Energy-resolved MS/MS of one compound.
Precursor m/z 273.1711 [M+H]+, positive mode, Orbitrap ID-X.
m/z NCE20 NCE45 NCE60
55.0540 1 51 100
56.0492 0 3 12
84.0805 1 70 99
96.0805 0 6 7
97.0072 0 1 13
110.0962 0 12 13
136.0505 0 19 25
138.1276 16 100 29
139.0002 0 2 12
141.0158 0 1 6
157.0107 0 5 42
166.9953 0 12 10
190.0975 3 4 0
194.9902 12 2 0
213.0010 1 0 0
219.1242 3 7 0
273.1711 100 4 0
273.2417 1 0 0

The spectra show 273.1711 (C15H21N4O+) as the strongest signal at low energy, with 55.0540 (C4H7+) taking its place at high energy.
Key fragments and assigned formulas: 138.1276 C9H16N+; 136.0505 C6H6N3O+; 110.0962 C7H12N+; 84.0805 C5H10N+; 56.0492 C3H6N+; 55.0540 C4H7+
Provide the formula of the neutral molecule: C15H20N4O
Propose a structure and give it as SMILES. C1CCC(n2c(=O)[nH]c3cccnc32)CN1CC1CC1
